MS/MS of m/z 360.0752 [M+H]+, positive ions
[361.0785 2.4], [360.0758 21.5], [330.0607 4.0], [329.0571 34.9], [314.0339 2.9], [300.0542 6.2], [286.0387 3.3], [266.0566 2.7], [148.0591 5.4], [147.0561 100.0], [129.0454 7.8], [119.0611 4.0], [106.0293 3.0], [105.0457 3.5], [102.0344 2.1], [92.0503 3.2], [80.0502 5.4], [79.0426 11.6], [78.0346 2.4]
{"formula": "C17H14ClN3O4", "smiles": "O(C)c1cc(NC(=O)c2cc(-c3cccnc3)on2)c(OC)cc1Cl", "name": "N-(4-chloro-2,5-dimethoxyphenyl)-5-(pyridin-3-yl)-1,2-oxazole-3-carboxamide", "instrument": "Bruker timsTOF Pro 2", "collision_energy": "20/40/60 eV combined", "ccs": "200.0"}
